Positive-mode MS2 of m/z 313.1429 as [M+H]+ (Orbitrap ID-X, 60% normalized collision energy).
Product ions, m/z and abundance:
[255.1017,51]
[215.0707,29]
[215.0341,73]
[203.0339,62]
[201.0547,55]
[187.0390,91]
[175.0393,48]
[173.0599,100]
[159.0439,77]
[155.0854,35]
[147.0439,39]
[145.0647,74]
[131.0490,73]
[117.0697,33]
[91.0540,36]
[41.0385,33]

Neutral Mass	312.1362
Precursor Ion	C19H21O4+
Fragments	187.0390 C11H7O3+; 173.0599 C11H9O2+; 159.0439 C10H7O2+
Diagnostic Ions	91.0540 = benzyl/tropylium
Formula	C19H20O4
Rdbe	10
Class	Coumarins and derivatives / Pyranocoumarins
Groups	phenol, benzene ring
Smiles	c1(O)c2c(c(C(C)(C)C=C)c3oc(=O)ccc13)OC(C)(C)C=C2
Name	nor-Dentatin
